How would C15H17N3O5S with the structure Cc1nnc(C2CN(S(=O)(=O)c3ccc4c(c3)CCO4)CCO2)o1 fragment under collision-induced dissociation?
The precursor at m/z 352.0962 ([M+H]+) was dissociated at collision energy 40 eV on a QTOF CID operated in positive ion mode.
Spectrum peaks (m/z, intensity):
>30%: 119.050; 135.045; 183.012 | 5-30%: 91.055; 147.056 | <5%: 111.056
Collision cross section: 177.0
